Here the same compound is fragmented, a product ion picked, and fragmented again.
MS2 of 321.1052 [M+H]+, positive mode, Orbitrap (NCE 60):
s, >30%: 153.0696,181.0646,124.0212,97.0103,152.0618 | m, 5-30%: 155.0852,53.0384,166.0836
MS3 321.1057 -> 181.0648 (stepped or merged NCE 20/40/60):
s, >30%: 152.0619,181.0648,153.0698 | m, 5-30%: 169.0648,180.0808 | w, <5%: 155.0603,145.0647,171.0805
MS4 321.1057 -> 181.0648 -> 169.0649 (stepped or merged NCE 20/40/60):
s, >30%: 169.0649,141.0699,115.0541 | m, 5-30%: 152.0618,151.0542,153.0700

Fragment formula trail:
C19H17N2OS+ -(C6H8N2S)-> C13H9O+ -(C)-> C12H9O+
Formula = C19H16N2OS
Smiles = Cc1ccc(C=NNC(=O)c2ccc(-c3ccccc3)cc2)s1
Name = N'-[(5-methyl-2-thienyl)methylene]-4-biphenylcarbohydrazide
